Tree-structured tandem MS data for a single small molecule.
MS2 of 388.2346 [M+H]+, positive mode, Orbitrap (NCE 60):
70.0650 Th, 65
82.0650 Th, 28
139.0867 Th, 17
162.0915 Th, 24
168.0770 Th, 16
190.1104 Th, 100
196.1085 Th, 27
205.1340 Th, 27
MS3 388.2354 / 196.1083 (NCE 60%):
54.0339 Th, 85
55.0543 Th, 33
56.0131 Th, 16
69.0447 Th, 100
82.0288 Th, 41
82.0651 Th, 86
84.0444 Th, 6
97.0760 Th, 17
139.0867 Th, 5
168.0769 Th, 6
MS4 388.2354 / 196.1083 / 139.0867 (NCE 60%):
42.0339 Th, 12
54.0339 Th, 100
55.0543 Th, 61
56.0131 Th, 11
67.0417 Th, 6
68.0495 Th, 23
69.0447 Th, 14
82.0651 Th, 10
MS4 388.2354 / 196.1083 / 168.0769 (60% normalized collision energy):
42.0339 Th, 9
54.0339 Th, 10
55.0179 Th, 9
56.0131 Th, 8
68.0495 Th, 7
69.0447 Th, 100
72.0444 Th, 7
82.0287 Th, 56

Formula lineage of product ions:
C20H30N5O3+, minus C11H16N2O gives C9H14N3O2+, minus C2H3NO gives C7H11N2O+
C20H30N5O3+, minus C11H16N2O gives C9H14N3O2+, minus C2H4 gives C7H10N3O2+
1. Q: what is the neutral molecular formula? C20H29N5O3
2. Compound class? Piperazines
3. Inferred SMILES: COc1ccccc1N1CCN(CCCNc2cc(=O)n(C)c(=O)n2C)CC1
4. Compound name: urapidil
